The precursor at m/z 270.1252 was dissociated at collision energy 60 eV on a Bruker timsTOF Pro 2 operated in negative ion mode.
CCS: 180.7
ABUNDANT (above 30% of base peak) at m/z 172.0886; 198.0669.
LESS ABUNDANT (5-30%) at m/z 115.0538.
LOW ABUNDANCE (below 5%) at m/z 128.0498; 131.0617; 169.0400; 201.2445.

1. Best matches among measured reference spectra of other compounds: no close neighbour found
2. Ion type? [M-H]-
3. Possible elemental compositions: C15H17N3O2 (+1.5 ppm), C9H23Cl2N5 (-2.1 ppm), C14H22ClNO2 (-5.3 ppm), C11H23ClFNO3 (-9.5 ppm); 19 CHNOPSFCl formulas within 10 ppm
4. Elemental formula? C15H17N3O2
5. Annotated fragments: 198.0669 C11H8N3O-; 172.0886 C10H10N3-
6. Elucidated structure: Cc1ccccc1-c1cc(NC(=O)C2CCCO2)[nH]n1
